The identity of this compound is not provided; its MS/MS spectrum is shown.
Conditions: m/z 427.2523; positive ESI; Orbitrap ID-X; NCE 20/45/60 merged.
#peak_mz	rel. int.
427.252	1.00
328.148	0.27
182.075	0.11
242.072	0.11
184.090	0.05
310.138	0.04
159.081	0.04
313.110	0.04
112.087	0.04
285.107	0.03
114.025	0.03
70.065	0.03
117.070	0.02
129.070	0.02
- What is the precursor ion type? [M+H]+
- What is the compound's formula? C24H34N4OS
- Canonical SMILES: CC1CCN(Cc2csc(N3CCN(C(=O)CCCc4ccccc4)CC3)n2)CC1
- What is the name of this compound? 1-(4-{4-[(4-METHYLPIPERIDIN-1-YL)METHYL]-1,3-THIAZOL-2-YL}PIPERAZIN-1-YL)-4-PHENYLBUTAN-1-ONE
